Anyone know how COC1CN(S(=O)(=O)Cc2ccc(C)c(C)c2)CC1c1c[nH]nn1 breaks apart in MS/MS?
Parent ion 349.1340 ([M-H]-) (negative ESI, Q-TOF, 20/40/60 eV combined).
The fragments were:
large, > 30 %:
167.094 [C7H11N4O-]
medium, 5–30 %:
349.135 [C16H21N4O3S-]	135.068 [C6H7N4-]	108.057 [C5H6N3-]
small, ≤ 5 %:
107.049
Ion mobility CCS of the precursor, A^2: 179.5
